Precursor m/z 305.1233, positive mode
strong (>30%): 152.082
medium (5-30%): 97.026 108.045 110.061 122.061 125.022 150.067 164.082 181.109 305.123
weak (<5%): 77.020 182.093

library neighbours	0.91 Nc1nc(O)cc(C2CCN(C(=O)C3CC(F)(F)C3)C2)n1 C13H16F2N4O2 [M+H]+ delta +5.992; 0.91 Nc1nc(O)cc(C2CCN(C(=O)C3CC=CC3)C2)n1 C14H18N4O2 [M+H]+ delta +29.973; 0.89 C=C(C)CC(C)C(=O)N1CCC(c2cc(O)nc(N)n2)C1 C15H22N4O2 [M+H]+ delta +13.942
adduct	[M+H]+
candidate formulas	C12H15F3N4O2 (+4.3 ppm), C14H21FO4S (+5.1 ppm), C7H16ClF3N8 (+7.1 ppm), C15H14F2N4O (+8.1 ppm), C11H23ClF2N2OS (-9.0 ppm); 44 CHNOPSFCl formulas within 10 ppm
formula	C12H15F3N4O2
fragments	125.022 C4H4F3O+; 110.061 C6H8NO+; 108.045 C6H6NO+
smiles	c1(N)nc(O)cc(C2CCN(C(=O)CCC(F)(F)F)C2)n1
instrument	Bruker timsTOF Pro 2
collision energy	40 eV
